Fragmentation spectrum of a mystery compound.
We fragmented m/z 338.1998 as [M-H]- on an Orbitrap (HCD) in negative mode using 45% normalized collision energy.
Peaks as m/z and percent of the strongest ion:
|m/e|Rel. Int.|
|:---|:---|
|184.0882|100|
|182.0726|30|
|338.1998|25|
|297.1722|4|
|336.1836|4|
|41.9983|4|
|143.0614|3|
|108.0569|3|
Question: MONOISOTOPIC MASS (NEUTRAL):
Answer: 339.2059
Question: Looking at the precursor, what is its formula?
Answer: C19H24N5O-
Question: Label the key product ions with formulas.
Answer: 297.1722 C17H21N4O-; 184.0882 C11H10N3-; 182.0726 C11H8N3-; 108.0569 C5H6N3-; 41.9983 CNO-
Question: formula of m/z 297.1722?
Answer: C17H21N4O-
Question: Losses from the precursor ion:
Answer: C2H3N (acetonitrile) to 297.1722
Question: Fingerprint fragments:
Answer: 41.9983 = cyanate
Question: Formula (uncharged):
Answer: C19H25N5O
Question: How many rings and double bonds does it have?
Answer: 10
Question: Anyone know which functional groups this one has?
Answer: amide; secondary amine; aniline nitrogen; benzene ring; piperidine
Question: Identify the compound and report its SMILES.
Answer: Cc1ccc(Nc2cccc(C(=O)NCC3(C)CCNCC3)c2)nn1
Question: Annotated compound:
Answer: N-[(4-methylpiperidin-4-yl)methyl]-3-[(6-methylpyridazin-3-yl)amino]benzamide
